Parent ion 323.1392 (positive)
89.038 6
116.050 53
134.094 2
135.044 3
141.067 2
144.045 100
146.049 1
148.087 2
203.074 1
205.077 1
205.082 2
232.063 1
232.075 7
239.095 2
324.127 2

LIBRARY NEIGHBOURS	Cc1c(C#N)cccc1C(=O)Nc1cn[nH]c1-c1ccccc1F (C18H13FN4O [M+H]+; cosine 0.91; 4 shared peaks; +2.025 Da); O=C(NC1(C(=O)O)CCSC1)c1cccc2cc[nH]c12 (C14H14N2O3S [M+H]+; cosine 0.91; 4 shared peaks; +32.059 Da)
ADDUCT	[M+H]+
CANDIDATE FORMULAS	C11H20ClFN6O2 (-0.3 ppm), C19H18N2O3 (+0.6 ppm), C8H21ClF2N6O3 (-3.9 ppm), C14H24FO5P (-8.1 ppm); 49 CHNOPSFCl formulas within 10 ppm
FORMULA	C19H18N2O3
PRECURSOR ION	C19H19N2O3+
FRAGMENTS	232.075 C16H10NO+; 144.045 C9H6NO+; 116.050 C8H6N+; 89.038 C7H5+
GROUPS	ester; amide; benzene ring; indole
SMILES	CCOC(=O)C(NC(=O)c1cccc2cc[nH]c12)c1ccccc1
INSTRUMENT	Bruker timsTOF Pro 2
COLLISION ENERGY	40 eV
CCS	175.6
